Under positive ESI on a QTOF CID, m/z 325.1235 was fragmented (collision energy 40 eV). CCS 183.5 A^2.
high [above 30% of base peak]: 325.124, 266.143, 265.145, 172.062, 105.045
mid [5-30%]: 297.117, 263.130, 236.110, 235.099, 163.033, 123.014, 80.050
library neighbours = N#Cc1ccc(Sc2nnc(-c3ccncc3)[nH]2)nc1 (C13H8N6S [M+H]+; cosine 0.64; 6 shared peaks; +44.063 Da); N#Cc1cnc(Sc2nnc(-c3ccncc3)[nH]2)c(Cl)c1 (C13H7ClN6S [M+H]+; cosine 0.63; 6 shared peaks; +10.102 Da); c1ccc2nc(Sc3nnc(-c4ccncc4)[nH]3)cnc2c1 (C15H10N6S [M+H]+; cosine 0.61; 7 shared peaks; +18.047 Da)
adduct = [M+H]+
neutral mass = 324.1157
formula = C16H16N6S
precursor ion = C16H17N6S+
smiles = c1cc(-c2nnc(Sc3ncnc4c3CCCCC4)[nH]2)ccn1
